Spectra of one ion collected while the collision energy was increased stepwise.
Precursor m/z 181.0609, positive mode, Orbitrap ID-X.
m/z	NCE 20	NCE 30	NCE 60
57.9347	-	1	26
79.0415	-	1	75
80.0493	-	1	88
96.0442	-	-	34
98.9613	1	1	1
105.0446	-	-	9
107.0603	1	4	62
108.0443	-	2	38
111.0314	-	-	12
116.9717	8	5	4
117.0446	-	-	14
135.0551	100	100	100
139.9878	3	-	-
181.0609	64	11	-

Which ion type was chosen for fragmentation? [M+H]+. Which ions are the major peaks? 135.0551 C7H7N2O+; 117.0446 C7H5N2+; 108.0443 C6H6NO+; 107.0603 C6H7N2+; 80.0493 C5H6N+; 79.0415 C5H5N+. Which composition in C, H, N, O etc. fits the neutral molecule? C8H8N2O3. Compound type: Organic acids and derivatives > Carboxylic acids and derivatives > Amino acids, peptides, and analogues. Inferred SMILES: O=C(O)CNC(=O)c1cccnc1. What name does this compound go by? Nicotinuric acid.
